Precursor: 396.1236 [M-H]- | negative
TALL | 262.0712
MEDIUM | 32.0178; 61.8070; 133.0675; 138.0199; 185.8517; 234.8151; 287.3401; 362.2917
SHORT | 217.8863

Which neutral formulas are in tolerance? C20H20ClN5O2 (+0.8 ppm), C15H21Cl2N9 (+3.0 ppm), C13H22F3N7S2 (-5.4 ppm); 136 CHNOPSFCl formulas within 10 ppm
Neutral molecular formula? C20H20ClN5O2
Precursor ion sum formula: C20H19ClN5O2-
Identify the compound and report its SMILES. o1nc(-c2ccc(Cl)cc2)nc1C1CCCN(C(=O)Nc2ccnc(C)c2)C1
Instrument: Bruker timsTOF Pro 2
Collision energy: 20 eV
Collision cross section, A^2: 211.9
